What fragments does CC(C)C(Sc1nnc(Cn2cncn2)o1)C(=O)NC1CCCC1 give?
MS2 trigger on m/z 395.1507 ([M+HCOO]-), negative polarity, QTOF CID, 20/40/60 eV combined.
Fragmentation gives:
349.1450 / 1000 "C15H21N6O2S-"
181.0062 / 273 "C7H5N2O2S-"
107.0357 / 79
281.0819 / 71 "C10H13N6O2S-"
150.0420 / 60 "C5H4N5O-"
172.0544 / 56 "C6H10N3OS-"
68.0249 / 45 "C2H2N3-"
184.0798 / 43 "C9H14NOS-"
199.1029 / 41
138.0005 / 40 "C6H4NOS-"
237.1062 / 35
125.0058 / 32 "C6H5OS-"
126.9853 / 32
275.1519 / 29
280.1119 / 25 "C13H18N3O2S-"
224.1112 / 21
CCS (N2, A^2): 186.8
